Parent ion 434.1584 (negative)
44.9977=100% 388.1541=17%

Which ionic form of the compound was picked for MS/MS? [M+HCOO]-. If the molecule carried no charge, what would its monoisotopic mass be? 389.1600. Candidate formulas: C20H19N7O2 (+0.4 ppm), C20H27N3OS2 (+1.7 ppm), C10H25F2N9OS2 (+2.7 ppm); 51 CHNOPSFCl formulas within 5 ppm. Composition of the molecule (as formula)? C20H19N7O2. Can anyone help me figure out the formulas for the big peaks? 388.1541 C20H18N7O2-. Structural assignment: c1cnc(-n2ccnc2)cc1CNC(=O)c1nnn(-c2ccc(OC)cc2)c1C. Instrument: Orbitrap ID-X. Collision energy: NCE 20%.
